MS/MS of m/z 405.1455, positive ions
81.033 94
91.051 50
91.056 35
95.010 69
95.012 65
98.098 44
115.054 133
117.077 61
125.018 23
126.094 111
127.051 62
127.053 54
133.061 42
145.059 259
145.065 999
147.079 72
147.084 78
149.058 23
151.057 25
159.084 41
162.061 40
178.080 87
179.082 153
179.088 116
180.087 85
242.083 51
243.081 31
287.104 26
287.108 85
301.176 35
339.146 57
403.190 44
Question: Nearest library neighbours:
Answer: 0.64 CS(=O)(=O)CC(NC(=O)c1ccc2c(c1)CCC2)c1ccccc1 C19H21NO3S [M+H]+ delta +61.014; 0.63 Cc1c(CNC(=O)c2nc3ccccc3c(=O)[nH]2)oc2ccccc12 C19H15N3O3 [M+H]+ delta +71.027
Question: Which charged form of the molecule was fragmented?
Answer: [M+H]+
Question: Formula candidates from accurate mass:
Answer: C23H20N2O5 (+2.5 ppm), C24H21FN2OS (+5.8 ppm), C13H22Cl2N10O (+6.7 ppm); 167 CHNOPSFCl formulas within 10 ppm
Question: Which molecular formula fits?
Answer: C23H20N2O5
Question: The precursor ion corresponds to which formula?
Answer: C23H21N2O5+
Question: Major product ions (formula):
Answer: 147.079 C10H11O+, 145.065 C10H9O+, 127.053 C10H7+, 115.054 C9H7+, 95.012 C5H3O2+
Question: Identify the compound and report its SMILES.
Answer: c1c(C(C)NC(=O)COc2cccc(NC(=O)c3ccco3)c2)oc2ccccc12
Question: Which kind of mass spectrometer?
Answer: Bruker timsTOF Pro 2
Question: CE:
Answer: 20/40/60 eV combined
Question: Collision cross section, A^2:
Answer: 191.2
